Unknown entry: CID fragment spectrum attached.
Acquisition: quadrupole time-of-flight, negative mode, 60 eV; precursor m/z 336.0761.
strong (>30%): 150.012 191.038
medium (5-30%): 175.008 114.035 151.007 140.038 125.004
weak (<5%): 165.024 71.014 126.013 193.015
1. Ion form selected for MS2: [M-H]-
2. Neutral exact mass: 337.0829
3. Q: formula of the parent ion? C15H15ClN3O4-
4. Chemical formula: C15H16ClN3O4
5. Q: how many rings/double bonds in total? 9
6. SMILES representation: Cc1nn(-c2ccc(Cl)cc2)cc1C(=O)NCCC(O)C(=O)O
